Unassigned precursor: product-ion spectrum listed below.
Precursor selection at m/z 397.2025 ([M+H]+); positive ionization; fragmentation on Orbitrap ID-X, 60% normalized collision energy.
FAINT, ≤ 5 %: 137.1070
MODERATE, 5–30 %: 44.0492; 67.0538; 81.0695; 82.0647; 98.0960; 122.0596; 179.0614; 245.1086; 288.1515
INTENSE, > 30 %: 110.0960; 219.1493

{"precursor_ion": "C22H26FN4O2+", "formula": "C22H25FN4O2", "smiles": "Cc1nc2cc(F)ccc2c(=O)n1CC1CCN(Cc2cc(C3CC3)on2)CC1"}
